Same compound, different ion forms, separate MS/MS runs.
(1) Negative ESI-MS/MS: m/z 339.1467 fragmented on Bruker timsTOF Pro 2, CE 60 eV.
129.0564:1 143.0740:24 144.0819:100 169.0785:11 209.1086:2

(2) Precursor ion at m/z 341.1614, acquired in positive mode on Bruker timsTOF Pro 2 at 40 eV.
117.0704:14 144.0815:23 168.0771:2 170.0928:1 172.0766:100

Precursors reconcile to 340.1540 from 339.1467 as [M-H]-, 340.1541 from 341.1614 as [M+H]+.
{"formula": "C18H20N4O3", "fragments": "from the [M+H]+ precursor, 172.0766 C11H10NO+, 144.0815 C10H10N+", "smiles": "Cc1cc(C)c2cc(C(=O)N3CCOC(c4nnc(C)o4)C3)[nH]c2c1"}
